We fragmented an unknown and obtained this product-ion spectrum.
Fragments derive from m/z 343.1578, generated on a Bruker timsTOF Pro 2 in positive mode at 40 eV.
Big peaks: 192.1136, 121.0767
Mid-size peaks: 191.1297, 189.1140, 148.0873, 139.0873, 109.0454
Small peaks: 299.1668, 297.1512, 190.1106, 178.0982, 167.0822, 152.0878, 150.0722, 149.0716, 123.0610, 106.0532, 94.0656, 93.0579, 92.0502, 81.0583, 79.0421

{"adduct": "[M+H]+", "formula": "C18H19FN4O2", "smiles": "N(C)(C)c1ccnc(C(=O)N2CCNC(=O)C2c2ccccc2F)c1"}
